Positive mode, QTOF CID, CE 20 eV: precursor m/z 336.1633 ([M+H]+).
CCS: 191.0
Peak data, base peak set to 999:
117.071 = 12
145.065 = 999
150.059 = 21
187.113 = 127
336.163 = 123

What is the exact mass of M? 335.1555. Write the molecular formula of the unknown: C18H25NO3S. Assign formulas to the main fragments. 187.113 C13H15O+; 145.065 C10H9O+. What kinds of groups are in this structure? amide; sulfone; benzene ring. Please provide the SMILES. CC(C)c1ccc(C2CC2C(=O)NCC2CCS(=O)(=O)C2)cc1. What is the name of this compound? N-[(1,1-dioxo-1lambda6-thiolan-3-yl)methyl]-2-[4-(propan-2-yl)phenyl]cyclopropane-1-carboxamide.
